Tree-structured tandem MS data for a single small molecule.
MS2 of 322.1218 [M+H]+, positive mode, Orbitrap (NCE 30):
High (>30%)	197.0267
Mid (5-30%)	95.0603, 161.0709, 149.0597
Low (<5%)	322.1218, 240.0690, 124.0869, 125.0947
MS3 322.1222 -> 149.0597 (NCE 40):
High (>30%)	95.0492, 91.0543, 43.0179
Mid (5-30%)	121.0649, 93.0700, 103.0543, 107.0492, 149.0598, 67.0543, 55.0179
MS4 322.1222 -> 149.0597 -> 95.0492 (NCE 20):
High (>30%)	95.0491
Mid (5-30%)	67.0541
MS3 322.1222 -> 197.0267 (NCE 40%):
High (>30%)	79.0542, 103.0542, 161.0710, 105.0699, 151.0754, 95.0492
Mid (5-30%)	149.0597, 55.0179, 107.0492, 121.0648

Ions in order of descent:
C15H20N3O3S+ -(C6H11N3)-> C9H9O3S+
- What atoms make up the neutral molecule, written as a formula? C15H19N3O3S
- Report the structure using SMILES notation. CC1Cc2cc(S(=O)(=O)N(C)Cc3cnn(C)c3)ccc2O1
